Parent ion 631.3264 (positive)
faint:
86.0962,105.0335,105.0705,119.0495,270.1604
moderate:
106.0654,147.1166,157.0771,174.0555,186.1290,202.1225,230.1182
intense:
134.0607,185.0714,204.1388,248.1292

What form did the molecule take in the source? [2M+H]+
Q: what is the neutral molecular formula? C17H21N3O3
Can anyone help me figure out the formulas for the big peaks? 248.1292 C14H18NO3+, 204.1388 C13H18NO+, 185.0714 C11H9N2O+, 134.0607 C8H8NO+, 106.0654 C7H8N+
Indicative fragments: 105.0335 = benzoyl; 86.0962 = leucine/isoleucine immonium
Assigned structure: CCC(C)C(NC(=O)c1ccc(Cn2cccn2)cc1)C(=O)O
MS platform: Bruker timsTOF Pro 2
Which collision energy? 60 eV
Collision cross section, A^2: 249.7
